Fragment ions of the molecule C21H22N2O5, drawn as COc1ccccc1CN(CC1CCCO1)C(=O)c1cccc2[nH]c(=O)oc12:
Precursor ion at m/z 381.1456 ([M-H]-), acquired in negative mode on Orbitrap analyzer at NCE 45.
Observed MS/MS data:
strong (>30%): 133.017 120.046
medium (5-30%): 381.148 229.063 134.025 148.041 281.058 41.998 162.020 161.012 122.061
weak (<5%): 297.089 118.030 149.012 275.104 238.051 160.041 147.033 216.055 237.067
